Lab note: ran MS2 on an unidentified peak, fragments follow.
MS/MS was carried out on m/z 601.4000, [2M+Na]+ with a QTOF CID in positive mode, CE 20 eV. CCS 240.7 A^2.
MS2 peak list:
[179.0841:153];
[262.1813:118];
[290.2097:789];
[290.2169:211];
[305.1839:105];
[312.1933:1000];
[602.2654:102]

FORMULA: C18H27NO2
GROUPS: amide; alcohol; benzene ring
SMILES: c1(C)cc(C)cc(C)c1C(=O)NCC1CCCC(CO)C1
